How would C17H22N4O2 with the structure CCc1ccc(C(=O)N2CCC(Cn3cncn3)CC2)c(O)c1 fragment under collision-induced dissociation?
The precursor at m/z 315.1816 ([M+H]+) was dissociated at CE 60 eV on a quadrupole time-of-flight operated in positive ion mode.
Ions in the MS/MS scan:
77.0398 47
91.0550 34
93.0708 6
98.0973 63
103.0552 29
105.0345 3
106.0423 9
121.0657 5
134.0372 17
149.0605 100
